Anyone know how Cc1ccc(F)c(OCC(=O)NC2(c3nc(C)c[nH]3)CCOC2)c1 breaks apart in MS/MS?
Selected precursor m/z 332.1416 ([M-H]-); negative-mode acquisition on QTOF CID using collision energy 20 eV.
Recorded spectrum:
5 to 30%: [182.0576]
over 30%: [128.0294	293.1227]
CCS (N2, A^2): 195.6
